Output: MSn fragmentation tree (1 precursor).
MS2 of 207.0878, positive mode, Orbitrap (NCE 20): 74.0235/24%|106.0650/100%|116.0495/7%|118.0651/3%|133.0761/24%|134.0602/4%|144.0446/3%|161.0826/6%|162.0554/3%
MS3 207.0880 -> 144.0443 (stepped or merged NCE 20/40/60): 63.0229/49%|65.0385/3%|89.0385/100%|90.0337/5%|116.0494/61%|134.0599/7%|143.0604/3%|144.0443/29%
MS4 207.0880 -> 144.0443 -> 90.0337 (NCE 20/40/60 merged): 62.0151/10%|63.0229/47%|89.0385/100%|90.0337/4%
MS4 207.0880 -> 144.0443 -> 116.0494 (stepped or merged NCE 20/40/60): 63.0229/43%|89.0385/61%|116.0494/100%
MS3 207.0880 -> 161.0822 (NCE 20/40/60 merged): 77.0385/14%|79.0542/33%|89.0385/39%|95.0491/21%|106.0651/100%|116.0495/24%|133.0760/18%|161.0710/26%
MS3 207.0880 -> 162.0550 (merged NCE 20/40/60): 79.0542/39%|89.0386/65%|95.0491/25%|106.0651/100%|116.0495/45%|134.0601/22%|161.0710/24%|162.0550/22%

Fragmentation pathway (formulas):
C9H11N4O2+ -(H5N3O)-> C9H6NO+ -(C3H2O)-> C6H4N+
C9H11N4O2+ -(H5N3O)-> C9H6NO+ -(CO)-> C8H6N+
C9H11N4O2+ -(CH2O2)-> C8H9N4+
C9H11N4O2+ -(H3N3)-> C9H8NO2+
- Adduct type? [M+H]+
- MolecularFormula: C9H10N4O2
- Deduced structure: C(N)(Cc1ccc(N=[N+]=[N-])cc1)C(=O)O
- Name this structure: 4-Azido-L-phenylalanine
